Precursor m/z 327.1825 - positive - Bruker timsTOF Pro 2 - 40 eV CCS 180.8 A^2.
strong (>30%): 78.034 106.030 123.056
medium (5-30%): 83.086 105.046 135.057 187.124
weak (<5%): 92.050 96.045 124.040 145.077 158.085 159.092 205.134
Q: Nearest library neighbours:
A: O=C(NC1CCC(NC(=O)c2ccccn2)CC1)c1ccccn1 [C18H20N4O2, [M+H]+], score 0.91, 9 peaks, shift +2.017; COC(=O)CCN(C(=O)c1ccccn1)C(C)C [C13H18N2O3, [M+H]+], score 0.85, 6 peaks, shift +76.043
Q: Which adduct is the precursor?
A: [M+H]+
Q: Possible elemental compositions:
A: C10H24ClFN8O (+2.0 ppm), C18H22N4O2 (+2.9 ppm), C14H27FO7 (+3.5 ppm); 32 CHNOPSFCl formulas within 10 ppm
Q: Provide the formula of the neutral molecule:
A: C18H22N4O2
Q: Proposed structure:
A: CCCC(C)(CNC(=O)c1ccccn1)NC(=O)c1ccccn1
